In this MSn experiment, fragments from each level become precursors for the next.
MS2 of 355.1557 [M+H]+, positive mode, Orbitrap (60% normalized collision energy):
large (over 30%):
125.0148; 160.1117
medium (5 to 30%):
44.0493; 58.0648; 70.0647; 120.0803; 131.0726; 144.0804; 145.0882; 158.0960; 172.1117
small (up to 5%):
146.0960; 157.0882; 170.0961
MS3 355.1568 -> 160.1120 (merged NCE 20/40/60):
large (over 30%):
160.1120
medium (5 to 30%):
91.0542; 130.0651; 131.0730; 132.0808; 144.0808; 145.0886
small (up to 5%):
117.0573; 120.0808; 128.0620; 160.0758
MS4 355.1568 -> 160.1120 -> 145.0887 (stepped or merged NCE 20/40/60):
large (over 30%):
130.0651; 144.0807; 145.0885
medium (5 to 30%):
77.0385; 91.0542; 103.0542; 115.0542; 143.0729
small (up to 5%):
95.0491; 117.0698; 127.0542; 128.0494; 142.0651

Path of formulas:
C21H24ClN2O+ -(C10H10ClNO)-> C11H14N+ -(CH3)-> C10H11N+
formula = C21H23ClN2O
smiles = c12cc(C)ccc1N(C(=O)Cc1ccc(Cl)cc1)C1CCN(C)CC21
